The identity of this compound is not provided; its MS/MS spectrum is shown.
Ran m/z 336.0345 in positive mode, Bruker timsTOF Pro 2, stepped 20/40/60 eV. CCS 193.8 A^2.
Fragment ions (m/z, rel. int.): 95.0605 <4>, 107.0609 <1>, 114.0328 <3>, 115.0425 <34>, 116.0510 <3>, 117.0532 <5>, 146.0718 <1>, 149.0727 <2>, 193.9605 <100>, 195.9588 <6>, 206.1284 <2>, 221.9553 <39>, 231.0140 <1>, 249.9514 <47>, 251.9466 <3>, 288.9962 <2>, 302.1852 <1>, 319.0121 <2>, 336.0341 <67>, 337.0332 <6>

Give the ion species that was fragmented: [M+H]+. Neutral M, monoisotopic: 335.0269. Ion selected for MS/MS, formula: C14H15BrN3O2+. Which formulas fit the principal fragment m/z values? 249.9514 C10H5BrNO2+, 221.9553 C9H5BrNO+, 193.9605 C8H5BrN+, 115.0425 C8H5N+, 114.0328 C8H4N+, 95.0605 C5H7N2+. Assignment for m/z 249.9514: C10H5BrNO2+. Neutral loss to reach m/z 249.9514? C4H10N2. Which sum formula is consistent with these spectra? C14H14BrN3O2. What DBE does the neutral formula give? 9. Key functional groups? amide; phenol; primary amine; benzene ring; pyridine; pyrrolidine; aryl bromide. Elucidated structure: C1CN(C(=O)c2cc(O)nc3ccc(Br)cc23)CC1N.
